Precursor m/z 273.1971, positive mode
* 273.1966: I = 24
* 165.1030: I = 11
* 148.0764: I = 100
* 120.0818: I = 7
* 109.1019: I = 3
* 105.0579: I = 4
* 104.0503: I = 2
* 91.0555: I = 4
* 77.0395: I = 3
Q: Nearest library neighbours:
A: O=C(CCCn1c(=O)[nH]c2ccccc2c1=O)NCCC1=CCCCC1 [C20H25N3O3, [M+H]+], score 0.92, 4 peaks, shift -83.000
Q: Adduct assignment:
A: [M+H-H2O]+
Q: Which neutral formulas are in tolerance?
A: C10H26N8S (+0.9 ppm), C16H31ClO2 (-3.0 ppm), C17H26N2O2 (+3.3 ppm); 9 CHNOPSFCl formulas within 10 ppm
Q: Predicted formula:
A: C17H26N2O2
Q: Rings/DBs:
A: 6
Q: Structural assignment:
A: CN(C)c1ccc(C(=O)NCC(C)(O)C2CCCC2)cc1
Q: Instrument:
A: Bruker timsTOF Pro 2
Q: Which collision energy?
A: 20/40/60 eV combined
Q: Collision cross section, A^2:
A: 170.8
